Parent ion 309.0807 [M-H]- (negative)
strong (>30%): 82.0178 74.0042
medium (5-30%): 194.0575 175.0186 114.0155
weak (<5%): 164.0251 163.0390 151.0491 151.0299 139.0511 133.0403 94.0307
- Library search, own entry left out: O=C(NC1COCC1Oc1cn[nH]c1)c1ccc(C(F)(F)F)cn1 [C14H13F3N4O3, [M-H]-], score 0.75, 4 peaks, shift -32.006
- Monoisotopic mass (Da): 310.0877
- Possible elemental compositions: C13H12F2N4O3 (+0.7 ppm), C19H10N4O (+8.1 ppm), C21H11FN2 (-8.5 ppm), C12H22O5S2 (-9.3 ppm); 61 CHNOPSFCl formulas within 10 ppm
- Neutral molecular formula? C13H12F2N4O3
- What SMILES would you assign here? Fc1cc(F)cnc1C(=O)NC1COCC1Oc1cn[nH]c1
- Substance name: 3,5-difluoro-N-[(3S,4S)-4-(1H-pyrazol-4-yloxy)oxolan-3-yl]pyridine-2-carboxamide
- Instrument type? Bruker timsTOF Pro 2
- Which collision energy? 40 eV
- CCS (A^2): 165.9
